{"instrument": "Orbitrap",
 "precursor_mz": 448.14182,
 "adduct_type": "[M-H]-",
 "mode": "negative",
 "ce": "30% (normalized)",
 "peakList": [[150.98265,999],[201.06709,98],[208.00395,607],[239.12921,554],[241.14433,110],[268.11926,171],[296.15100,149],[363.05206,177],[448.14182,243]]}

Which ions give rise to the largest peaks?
296.15100 C16H18N5O-; 268.11926 C14H14N5O-; 208.00395 C10H4F2NS-
To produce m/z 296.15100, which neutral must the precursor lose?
C5H3F3S
Molecular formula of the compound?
C21H22F3N5OS
Structure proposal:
O=C(c1ccc(C(F)(F)F)s1)N1CCC2(C1)Nc1cccnc1N=C2NC1CCCC1
